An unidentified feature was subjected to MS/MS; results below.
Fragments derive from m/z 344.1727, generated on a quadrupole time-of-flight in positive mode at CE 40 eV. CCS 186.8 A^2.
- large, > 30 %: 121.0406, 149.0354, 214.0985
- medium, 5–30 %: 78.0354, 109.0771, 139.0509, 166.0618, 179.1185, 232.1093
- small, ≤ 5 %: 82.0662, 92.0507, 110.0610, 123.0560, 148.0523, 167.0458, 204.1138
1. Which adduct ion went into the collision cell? [M+H]+
2. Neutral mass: 343.1644
3. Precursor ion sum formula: C17H22N5O3+
4. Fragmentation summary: 214.0985 C12H12N3O+, 149.0354 C7H5N2O2+, 121.0406 C6H5N2O+
5. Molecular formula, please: C17H21N5O3
6. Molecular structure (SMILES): CC(C)c1nc(C2(NC(=O)c3ccc(C(N)=O)cn3)CCCC2)no1
7. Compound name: N2-{1-[5-(propan-2-yl)-1,2,4-oxadiazol-3-yl]cyclopentyl}pyridine-2,5-dicarboxamide
